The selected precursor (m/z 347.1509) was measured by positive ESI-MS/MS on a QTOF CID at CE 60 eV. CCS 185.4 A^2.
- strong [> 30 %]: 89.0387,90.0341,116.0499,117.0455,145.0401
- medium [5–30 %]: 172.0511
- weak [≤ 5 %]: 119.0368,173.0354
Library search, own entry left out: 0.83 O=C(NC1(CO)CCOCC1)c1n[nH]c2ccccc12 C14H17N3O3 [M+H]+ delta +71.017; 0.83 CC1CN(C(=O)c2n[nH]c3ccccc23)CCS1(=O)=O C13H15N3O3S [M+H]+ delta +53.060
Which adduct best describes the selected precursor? [M+H]+
Which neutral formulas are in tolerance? C20H18N4O2 (+1.9 ppm), C12H22N6O4S (+3.8 ppm), C19H22O6 (+5.7 ppm), C18H17F3N4 (+8.9 ppm), C14H22F4O5 (+9.5 ppm); 72 CHNOPSFCl formulas within 10 ppm
Formula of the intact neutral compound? C20H18N4O2
SMILES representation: CC(C)N(Cc1ccc(C#N)cc1)C(=O)c1n[nH]c2ccccc2c1=O
